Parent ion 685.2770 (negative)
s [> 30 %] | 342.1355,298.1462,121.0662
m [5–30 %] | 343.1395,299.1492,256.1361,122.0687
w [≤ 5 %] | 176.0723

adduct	[2M-H]-
neutral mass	343.1420
formula	C19H21NO5
rdbe	10
smiles	Cc1cccc(C)c1OC1CCN(C(=O)c2ccc(C(=O)O)o2)CC1
name	5-[4-(2,6-dimethylphenoxy)piperidine-1-carbonyl]furan-2-carboxylic acid
instrument	Bruker timsTOF Pro 2
collision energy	20/40/60 eV combined
ccs	257.7
